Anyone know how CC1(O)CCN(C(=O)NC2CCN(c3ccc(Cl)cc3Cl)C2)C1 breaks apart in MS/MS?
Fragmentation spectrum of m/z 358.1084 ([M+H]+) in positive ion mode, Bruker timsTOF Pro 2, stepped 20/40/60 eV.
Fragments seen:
strong (>30%): 257.0253 358.1090 214.0193
medium (5-30%): 84.0811 171.9724 102.0916 212.0038
weak (<5%): 128.0713 173.9879 228.9937 144.9610
Collision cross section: 184.1
